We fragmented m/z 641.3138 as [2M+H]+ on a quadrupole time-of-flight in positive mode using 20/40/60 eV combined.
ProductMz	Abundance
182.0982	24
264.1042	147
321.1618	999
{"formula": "C17H21FN2O3", "precursor_ion": "C34H43F2N4O6+"}
